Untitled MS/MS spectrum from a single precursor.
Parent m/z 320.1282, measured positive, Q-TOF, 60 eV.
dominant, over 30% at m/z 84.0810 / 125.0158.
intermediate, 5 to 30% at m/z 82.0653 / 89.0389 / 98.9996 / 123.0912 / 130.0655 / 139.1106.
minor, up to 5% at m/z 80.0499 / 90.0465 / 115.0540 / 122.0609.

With [M+H]+ as the ion type, we get M = 320.1282 - 1.0073 = 319.1209.
Elemental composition C15H18ClN5O (+2.9 ppm, RDBE 9), picked from 48 formulas within 10 ppm.
Main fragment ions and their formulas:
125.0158 C7H6Cl+, loss of C8H13N5O; chlorobenzyl
90.0465 C7H6+, loss of C8H13ClN5O
89.0389 C7H5+, loss of C8H14ClN5O
84.0810 C5H10N+, loss of C10H9ClN4O; tetrahydropyridinium (piperidine type)
82.0653 C5H8N+, loss of C10H11ClN4O
Each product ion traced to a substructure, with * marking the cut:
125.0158 *Cc1ccccc1Cl
90.0465 *Cc1ccccc1*
89.0389 *Cc1ccccc1*
84.0810 *C1CCNCC1
The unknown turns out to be N-[(2-chlorophenyl)methyl]-1-(piperidin-4-yl)-1H-1,2,3-triazole-4-carboxamide; its formula is C15H18ClN5O and its SMILES is O=C(NCc1ccccc1Cl)c1cn(C2CCNCC2)nn1.
